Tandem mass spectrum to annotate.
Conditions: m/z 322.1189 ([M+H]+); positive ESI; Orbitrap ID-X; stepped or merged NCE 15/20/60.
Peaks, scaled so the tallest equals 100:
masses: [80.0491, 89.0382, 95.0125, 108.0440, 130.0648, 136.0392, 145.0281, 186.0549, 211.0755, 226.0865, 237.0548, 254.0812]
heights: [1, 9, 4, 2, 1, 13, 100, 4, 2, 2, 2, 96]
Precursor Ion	C18H16N3O3+
Fragments	254.0812 C15H12NO3+, 145.0281 C9H5O2+, 136.0392 C7H6NO2+
Formula	C18H15N3O3
Rdbe	13
Groups	amide; benzene ring; furan; pyrazole
Smiles	O=C(NCC(c1ccco1)n1cccn1)c1cc2ccccc2o1
